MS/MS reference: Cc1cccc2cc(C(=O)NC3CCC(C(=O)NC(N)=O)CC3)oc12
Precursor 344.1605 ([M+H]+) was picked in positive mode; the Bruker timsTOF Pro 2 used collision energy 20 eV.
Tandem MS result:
159.044 100
284.129 73
327.135 37
344.161 9
283.145 3
326.151 2
309.125 2
CCS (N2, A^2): 185.2
